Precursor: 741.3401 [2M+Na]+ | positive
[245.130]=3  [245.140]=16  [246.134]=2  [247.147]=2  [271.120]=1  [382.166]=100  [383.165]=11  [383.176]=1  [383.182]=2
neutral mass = 359.1758
formula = C18H22FN5O2
precursor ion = C36H44F2N10NaO4+
smiles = COC1CC(CNC(=O)Cc2ncccc2F)N(c2cc(C)ncn2)C1
instrument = Bruker timsTOF Pro 2
collision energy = 60 eV
ccs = 252.8
